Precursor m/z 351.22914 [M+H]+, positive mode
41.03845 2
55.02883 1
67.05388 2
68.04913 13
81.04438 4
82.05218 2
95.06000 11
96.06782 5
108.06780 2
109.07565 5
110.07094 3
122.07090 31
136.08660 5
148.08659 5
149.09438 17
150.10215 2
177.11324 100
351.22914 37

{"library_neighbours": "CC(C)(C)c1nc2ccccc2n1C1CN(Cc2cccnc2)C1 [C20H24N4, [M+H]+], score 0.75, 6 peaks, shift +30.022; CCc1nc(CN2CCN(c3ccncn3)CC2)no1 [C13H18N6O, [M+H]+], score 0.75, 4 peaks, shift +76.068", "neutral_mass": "350.2219", "formula": "C20H26N6", "smiles": "CC(C)(C)c1nc2ccccc2n1C1CN(Cc2nnc3n2CCC3)C1", "name": "2-tert-butyl-1-[1-({5H,6H,7H-pyrrolo[2,1-c][1,2,4]triazol-3-yl}methyl)azetidin-3-yl]-1H-1,3-benzodiazole", "instrument": "Orbitrap ID-X", "collision_energy": "NCE 20/30/60 merged"}
